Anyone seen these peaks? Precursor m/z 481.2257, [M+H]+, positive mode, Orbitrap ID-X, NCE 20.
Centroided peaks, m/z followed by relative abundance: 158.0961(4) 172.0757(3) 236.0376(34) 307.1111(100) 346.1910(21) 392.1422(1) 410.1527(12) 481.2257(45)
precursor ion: C26H33N4O3S+
neutral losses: C4H9N (pyrrolidine) to 410.1527
formula: C26H32N4O3S
groups: amide, aniline nitrogen, sulfonamide, benzene ring, indole, pyrrolidine
name: N-[2-(5-METHYL-1H-INDOL-3-YL)ETHYL]-4-(PYRROLIDIN-1-YL)-3-(PYRROLIDINE-1-SULFONYL)BENZAMIDE
smiles: Cc1ccc2[nH]cc(CCNC(=O)c3ccc(N4CCCC4)c(S(=O)(=O)N4CCCC4)c3)c2c1
